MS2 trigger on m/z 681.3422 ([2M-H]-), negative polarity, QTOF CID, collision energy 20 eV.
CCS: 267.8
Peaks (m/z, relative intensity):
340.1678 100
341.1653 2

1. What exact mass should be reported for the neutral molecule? 341.1739
2. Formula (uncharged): C19H23N3O3
3. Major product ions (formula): 340.1678 C19H22N3O3-
